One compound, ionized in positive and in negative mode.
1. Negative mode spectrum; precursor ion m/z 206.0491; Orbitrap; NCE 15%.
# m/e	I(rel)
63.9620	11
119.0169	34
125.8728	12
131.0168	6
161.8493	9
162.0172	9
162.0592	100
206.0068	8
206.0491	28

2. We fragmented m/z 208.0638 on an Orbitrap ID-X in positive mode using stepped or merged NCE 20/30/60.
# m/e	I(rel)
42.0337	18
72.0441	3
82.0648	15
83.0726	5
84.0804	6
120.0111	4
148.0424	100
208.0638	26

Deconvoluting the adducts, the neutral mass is 207.0564 from 206.0491 as [M-H]-; 207.0565 from 208.0638 as [M+H]+.
Identify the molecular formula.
C7H13NO4S
Fragment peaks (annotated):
from the [M-H]- precursor, 162.0592 C6H12NO2S-; 131.0168 C5H7O2S-; 119.0169 C4H7O2S-; 63.9620 O2S-
Top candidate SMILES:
CN1CCS(=O)(=O)CC1CC(=O)O
